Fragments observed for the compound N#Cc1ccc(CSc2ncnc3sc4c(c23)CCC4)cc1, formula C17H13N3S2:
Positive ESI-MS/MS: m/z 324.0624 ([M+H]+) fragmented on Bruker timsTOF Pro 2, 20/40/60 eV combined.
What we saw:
mass: 89.0392; rel_int: 5; id: C7H5+ / mass: 116.0499; rel_int: 17; id: C8H6N+ / mass: 148.0222; rel_int: 3; id: C8H6NS+ / mass: 149.0249; rel_int: 4 / mass: 175.0331; rel_int: 3; id: C9H7N2S+ / mass: 179.9940; rel_int: 3 / mass: 181.0016; rel_int: 4 / mass: 192.9896; rel_int: 57; id: C8H5N2S2+ / mass: 207.0053; rel_int: 45; id: C9H7N2S2+ / mass: 208.0127; rel_int: 37; id: C9H8N2S2+ / mass: 324.0632; rel_int: 100; id: C17H14N3S2+
Collision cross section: 180.9
